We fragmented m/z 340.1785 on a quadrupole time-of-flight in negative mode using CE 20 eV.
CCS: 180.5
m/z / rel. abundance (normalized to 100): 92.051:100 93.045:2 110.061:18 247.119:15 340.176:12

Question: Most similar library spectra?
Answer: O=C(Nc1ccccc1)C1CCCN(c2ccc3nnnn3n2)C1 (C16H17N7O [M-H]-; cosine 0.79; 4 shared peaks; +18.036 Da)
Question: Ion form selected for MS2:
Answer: [M-H]-
Question: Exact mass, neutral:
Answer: 341.1852
Question: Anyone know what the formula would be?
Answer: C18H23N5O2
Question: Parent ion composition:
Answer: C18H22N5O2-
Question: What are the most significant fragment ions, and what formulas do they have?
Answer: 247.119 C12H15N4O2-, 110.061 C6H8NO-, 92.051 C6H6N-
Question: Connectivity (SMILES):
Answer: CN(C(=O)C1CCCN(C(=O)Nc2ccccc2)C1)c1cnn(C)c1
